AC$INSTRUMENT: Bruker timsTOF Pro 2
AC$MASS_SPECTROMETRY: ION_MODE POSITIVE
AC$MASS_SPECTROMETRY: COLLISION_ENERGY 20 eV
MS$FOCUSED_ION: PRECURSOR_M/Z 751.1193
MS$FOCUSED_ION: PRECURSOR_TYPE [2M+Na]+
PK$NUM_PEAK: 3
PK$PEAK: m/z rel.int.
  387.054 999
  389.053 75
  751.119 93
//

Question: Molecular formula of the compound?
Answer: C17H17ClN2O3S
